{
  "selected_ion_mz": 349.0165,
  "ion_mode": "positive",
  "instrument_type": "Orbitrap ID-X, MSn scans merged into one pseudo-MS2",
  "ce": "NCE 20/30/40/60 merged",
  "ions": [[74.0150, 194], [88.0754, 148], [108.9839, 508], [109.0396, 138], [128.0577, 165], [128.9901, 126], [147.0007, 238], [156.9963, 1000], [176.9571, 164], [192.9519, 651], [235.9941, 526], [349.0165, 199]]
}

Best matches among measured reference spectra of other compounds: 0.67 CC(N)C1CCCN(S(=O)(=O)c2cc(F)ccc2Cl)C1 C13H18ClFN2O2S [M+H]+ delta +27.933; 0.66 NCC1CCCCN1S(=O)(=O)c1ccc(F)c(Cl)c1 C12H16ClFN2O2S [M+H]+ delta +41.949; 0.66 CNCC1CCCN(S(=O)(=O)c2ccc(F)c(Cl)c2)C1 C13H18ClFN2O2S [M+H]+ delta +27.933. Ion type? [M+H]+. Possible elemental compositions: C11H10ClFN4O4S (-0.9 ppm), C9H4ClF3N8O2 (-1.6 ppm), C20H10ClO2P (-4.2 ppm), C9H10Cl2N8OS (+4.9 ppm); 73 CHNOPSFCl formulas within 5 ppm. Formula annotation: C11H10ClFN4O4S. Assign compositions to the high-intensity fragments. 235.9941 C8H8ClFNO2S+; 192.9519 C6H3ClFO2S+; 176.9571 C6H3ClFOS+; 128.9901 C6H3ClF+; 109.0396 C5H5N2O+; 108.9839 C6H2Cl+. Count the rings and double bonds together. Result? 8. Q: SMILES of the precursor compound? C(=O)(O)c1cn(CCNS(=O)(=O)c2ccc(F)c(Cl)c2)nn1.
